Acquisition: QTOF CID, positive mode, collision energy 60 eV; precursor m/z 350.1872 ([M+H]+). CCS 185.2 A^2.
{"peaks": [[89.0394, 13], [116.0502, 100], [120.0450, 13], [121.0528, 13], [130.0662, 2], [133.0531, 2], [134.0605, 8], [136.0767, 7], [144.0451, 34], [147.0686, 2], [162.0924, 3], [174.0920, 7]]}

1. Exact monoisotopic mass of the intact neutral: 349.1790
2. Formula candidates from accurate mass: C14H23N9S (+0.6 ppm), C21H23N3O2 (+2.6 ppm), C20H28ClNO2 (-2.7 ppm), C15H25F2N3O4 (-4.0 ppm), C17H29ClFNO3 (-5.9 ppm); 38 CHNOPSFCl formulas within 10 ppm
3. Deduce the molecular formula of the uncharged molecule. C21H23N3O2
4. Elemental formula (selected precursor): C21H24N3O2+
5. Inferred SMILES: COc1ccccc1N1CCC(NC(=O)c2cccc3cc[nH]c23)CC1
